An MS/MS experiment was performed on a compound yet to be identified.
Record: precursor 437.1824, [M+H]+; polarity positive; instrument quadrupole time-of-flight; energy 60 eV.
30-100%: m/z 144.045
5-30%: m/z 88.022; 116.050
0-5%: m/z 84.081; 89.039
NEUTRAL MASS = 436.1745
PRECURSOR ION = C21H27F2N4O2S+
FRAGMENTS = 88.022 C3H6NS+
DIAGNOSTIC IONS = 84.081 = tetrahydropyridinium (piperidine type)
FORMULA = C21H26F2N4O2S
RDBE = 10
GROUPS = amide; tertiary amine; thioether; benzene ring; indole; piperidine
SMILES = CN(CC(F)F)C1CCN(C(=O)C2CSCN2C(=O)c2c[nH]c3ccccc23)CC1
